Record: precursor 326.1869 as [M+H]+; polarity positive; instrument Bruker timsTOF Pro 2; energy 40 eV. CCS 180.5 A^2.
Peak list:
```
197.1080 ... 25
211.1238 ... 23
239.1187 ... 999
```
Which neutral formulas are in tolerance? C12H23N9S (-0.3 ppm), C19H23N3O2 (+1.8 ppm), C16H27ClF3N (+3.7 ppm), C11H27N5O4S (+3.8 ppm), C12H28FN5S2 (+8.0 ppm); 26 CHNOPSFCl formulas within 10 ppm. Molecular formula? C19H23N3O2. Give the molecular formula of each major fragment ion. 239.1187 C15H15N2O+. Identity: (1-{3-phenyl-5H,6H,7H,8H,9H-imidazo[1,5-a]azepine-1-carbonyl}azetidin-3-yl)methanol. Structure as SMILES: O=C(c1nc(-c2ccccc2)n2c1CCCCC2)N1CC(CO)C1.
